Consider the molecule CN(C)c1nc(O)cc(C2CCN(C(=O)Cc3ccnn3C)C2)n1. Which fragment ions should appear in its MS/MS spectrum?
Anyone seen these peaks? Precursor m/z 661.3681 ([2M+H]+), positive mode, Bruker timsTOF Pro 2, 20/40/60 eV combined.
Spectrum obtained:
**over 30%** 209.140 [C10H17N4O+],331.188 [C16H23N6O2+]
**up to 5%** 123.054 [C6H7N2O+],313.177 [C16H21N6O+]
CCS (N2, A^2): 242.3
